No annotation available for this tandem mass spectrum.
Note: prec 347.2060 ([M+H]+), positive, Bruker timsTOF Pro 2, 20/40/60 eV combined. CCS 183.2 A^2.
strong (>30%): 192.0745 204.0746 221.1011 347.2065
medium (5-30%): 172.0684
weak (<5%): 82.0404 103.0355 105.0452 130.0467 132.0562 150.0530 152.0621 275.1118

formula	C16H25F3N4O
groups	amide; trifluoromethyl
smiles	C(C)CCC(CC)C(=O)NCc1nnc2n1CCC(C(F)(F)F)C2
